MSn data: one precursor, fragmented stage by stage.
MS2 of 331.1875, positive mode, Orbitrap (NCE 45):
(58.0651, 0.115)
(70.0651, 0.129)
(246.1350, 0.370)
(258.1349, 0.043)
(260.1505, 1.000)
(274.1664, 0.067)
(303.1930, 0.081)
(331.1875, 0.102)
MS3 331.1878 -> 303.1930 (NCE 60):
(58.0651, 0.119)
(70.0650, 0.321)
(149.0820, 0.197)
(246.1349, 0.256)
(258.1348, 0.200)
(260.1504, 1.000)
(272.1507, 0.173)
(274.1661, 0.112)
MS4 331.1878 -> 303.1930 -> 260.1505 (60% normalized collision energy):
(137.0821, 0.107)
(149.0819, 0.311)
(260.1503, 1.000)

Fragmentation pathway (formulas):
C16H23N6O2+ -(CO)-> C15H23N6O+ -(C2H5N)-> C13H18N5O+
1. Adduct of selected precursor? [M+H]+
2. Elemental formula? C16H22N6O2
3. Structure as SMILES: CN1CCN(c2cc(N3CCC4(CNC(=O)C4)C3)ncn2)CC1=O
